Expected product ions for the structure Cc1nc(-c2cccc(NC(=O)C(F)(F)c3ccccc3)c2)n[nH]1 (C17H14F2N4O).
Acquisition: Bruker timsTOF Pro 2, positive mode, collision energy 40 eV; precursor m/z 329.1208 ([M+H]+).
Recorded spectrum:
144.0560:109 / 158.0716:456 / 185.0824:909 / 201.0774:154 / 220.0855:130 / 261.1136:999 / 279.1043:124 / 289.1085:173
CCS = 186.1
